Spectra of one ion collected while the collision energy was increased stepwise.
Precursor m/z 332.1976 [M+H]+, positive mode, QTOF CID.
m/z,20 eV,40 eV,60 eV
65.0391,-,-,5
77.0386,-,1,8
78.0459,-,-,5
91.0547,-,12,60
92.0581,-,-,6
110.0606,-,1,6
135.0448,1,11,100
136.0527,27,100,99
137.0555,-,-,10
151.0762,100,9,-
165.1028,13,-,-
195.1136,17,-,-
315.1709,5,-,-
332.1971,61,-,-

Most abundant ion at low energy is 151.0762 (C9H11O2+); at high energy it is 135.0448 (C8H7O2+).
{"fragments": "165.1028 C9H13N2O+, 151.0762 C9H11O2+, 135.0448 C8H7O2+, 91.0547 C7H7+", "formula": "C18H25N3O3", "name": "(2R,3S)-N-[(2,3-dimethoxyphenyl)methyl]-2-(1-methyl-1H-pyrazol-4-yl)oxan-3-amine", "smiles": "COc1cccc(CNC2CCCOC2c2cnn(C)c2)c1OC"}
